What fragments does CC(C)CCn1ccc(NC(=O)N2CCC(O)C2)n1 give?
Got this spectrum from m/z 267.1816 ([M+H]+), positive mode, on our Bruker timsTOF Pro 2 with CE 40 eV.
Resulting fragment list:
tall (above 30% of base peak) | 70.0662 88.0764 110.0355 180.1142
medium (5-30%) | 82.0404
short (below 5%) | 114.0550
Collision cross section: 167.5
